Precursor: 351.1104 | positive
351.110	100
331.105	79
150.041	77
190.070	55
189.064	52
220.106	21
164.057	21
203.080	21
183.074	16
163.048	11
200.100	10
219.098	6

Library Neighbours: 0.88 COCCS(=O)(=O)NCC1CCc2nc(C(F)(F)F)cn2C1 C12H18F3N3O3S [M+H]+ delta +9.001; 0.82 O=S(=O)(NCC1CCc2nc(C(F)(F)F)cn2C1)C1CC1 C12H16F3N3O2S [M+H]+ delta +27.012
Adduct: [M+H]+
Neutral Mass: 350.1024
Formula: C13H17F3N4O2S
Fragments: 331.105 C13H17F2N4O2S+, 220.106 C9H13F3N3+, 189.064 C8H8F3N2+
Rdbe: 6
Smiles: N#CCCCS(=O)(=O)NCC1CCc2nc(C(F)(F)F)cn2C1
Instrument: Bruker timsTOF Pro 2
Collision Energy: 40 eV
Ccs: 166.3
